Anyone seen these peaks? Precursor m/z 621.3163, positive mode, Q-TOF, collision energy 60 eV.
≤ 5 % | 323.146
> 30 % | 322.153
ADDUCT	[2M+Na]+
FORMULA	C17H21N3O2
FRAGMENTS	322.153 C17H21N3NaO2+
